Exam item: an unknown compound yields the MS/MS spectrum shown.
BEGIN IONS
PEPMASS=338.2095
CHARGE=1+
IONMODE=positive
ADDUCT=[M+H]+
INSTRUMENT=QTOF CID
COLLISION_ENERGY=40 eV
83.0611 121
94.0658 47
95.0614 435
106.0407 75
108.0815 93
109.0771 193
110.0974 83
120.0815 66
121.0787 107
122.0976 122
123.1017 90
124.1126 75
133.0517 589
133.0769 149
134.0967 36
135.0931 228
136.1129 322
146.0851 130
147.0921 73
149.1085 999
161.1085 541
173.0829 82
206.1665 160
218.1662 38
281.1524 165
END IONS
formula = C18H23N7
smiles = Cn1nccc1C1C(CNc2cnc(C#N)cn2)CCCN1C1CC1
